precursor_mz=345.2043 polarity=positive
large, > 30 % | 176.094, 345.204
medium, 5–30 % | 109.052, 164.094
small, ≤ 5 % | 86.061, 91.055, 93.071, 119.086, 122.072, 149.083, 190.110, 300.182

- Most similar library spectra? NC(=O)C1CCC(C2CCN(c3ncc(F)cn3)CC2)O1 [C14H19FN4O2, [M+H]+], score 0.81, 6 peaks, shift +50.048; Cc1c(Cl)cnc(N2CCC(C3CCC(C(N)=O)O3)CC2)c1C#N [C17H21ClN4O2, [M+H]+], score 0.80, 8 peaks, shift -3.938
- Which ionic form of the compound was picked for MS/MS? [M+H]+
- Determine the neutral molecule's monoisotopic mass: 344.1961
- Chemical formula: C17H24N6O2
- Peak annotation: 300.182 C16H22N5O+; 176.094 C8H10N5+; 164.094 C7H10N5+
- What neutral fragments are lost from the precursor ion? CH3NO (formamide (or NH3 + CO)) to 300.182
- Assigned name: (2R,5S)-5-(1-{5,6-dimethyl-[1,2,4]triazolo[1,5-a]pyrimidin-7-yl}piperidin-4-yl)oxolane-2-carboxamide
- Structure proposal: Cc1nc2ncnn2c(N2CCC(C3CCC(C(N)=O)O3)CC2)c1C
- Which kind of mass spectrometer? Bruker timsTOF Pro 2
- CE: stepped 20/40/60 eV
- Collision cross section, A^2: 179.6
